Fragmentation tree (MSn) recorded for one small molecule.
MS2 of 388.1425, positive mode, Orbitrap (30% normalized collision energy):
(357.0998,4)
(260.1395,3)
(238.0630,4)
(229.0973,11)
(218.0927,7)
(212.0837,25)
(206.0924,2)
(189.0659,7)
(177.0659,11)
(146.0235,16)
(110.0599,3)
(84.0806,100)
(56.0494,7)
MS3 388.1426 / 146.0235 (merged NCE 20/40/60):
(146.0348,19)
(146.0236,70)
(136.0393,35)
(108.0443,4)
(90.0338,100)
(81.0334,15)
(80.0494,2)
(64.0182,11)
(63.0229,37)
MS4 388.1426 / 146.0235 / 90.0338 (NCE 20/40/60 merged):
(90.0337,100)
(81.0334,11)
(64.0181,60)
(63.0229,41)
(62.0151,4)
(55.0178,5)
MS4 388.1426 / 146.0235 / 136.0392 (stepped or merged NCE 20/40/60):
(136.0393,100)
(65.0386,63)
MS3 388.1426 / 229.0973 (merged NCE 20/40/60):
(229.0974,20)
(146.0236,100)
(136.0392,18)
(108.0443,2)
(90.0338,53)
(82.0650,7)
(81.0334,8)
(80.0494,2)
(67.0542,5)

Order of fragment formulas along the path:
C20H23ClN3O3+, minus C12H19ClN2O gives C8H4NO2+, minus C2O2 gives C6H4N+
C20H23ClN3O3+, minus C7H10ClNO gives C13H13N2O2+
Adduct	[M+H]+
Formula	C20H22ClN3O3
Class	N-phenylureas
Smiles	CNC(=O)c1cccc(NC(=O)N2CCC(Oc3ccccc3Cl)CC2)c1
